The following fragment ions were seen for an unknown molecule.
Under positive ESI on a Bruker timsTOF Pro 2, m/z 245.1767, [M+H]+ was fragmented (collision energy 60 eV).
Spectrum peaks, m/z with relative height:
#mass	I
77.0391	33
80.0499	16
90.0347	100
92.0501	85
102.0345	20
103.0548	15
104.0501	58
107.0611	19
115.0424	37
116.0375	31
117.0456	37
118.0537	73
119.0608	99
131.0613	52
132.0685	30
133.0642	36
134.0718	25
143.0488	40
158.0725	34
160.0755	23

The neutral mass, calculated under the [M+H]+ assumption, is 245.1767 - 1.0073 = 244.1694 Da.
4 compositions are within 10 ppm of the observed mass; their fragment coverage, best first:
C14H20N4 +2.6 ppm, 100%
C11H21FN4O -2.1 ppm, 6%
C13H25ClN2 -4.9 ppm, 0%
C13H24O4 +8.0 ppm, 0%
With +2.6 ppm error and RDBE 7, C14H20N4 fits the fragments better than the alternatives.
Candidate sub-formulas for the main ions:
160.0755 C8H8N4+, loss of C6H13
158.0725 C9H8N3+, loss of C5H13N
143.0488 C8H5N3+, loss of C6H16N
92.0501 C6H6N+, loss of C8H15N3
90.0347 C6H4N+, loss of C8H17N3
77.0391 C6H5+, loss of C8H16N4; phenyl
Annotated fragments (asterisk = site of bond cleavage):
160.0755 *Nc1cccc(-c2ncn(*)n2)c1
158.0725 *c1cccc(-c2ncn(C)n2)c1
143.0488 *c1cccc(-c2ncn(*)n2)c1
92.0501 *Nc1cccc(*)c1
The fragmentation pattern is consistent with CCC(CC)Nc1cccc(-c2ncn(C)n2)c1, formula C14H20N4.
